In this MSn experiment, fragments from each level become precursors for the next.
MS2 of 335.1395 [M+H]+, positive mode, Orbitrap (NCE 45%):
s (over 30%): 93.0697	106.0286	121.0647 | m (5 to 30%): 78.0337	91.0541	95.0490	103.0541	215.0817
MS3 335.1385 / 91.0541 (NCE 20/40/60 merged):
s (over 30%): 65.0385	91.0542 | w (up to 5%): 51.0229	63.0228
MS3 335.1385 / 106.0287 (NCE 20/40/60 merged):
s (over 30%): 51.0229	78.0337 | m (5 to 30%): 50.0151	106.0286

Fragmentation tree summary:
C20H19N2O3+, minus C13H12N2O3 gives C7H7+
C20H19N2O3+, minus C14H15NO2 gives C6H4NO+
FORMULA	C20H18N2O3
SMILES	O=C(Nc1cccc(OCCOc2ccccc2)c1)c1cccnc1
NAME	N-[3-(2-phenoxyethoxy)phenyl]nicotinamide
